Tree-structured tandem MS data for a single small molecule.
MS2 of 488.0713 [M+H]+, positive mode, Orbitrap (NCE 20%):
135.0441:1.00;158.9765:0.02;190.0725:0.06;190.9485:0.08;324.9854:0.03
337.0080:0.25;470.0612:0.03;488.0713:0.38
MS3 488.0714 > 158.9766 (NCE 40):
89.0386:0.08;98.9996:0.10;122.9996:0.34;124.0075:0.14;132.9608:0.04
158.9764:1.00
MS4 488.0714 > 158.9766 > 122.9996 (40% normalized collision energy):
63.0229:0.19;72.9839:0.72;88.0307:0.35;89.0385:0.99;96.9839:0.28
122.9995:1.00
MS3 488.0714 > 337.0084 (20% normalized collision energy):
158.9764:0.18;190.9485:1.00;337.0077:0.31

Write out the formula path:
C22H20Cl2N5O2S+ -(C15H15N5O2S)-> C7H5Cl2+ -(ClH)-> C7H4Cl+
Q: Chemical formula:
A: C22H19Cl2N5O2S
Q: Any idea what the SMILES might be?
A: COc1ccc(C(=O)NCCc2nnc3ccc(SCc4ccc(Cl)cc4Cl)nn23)cc1
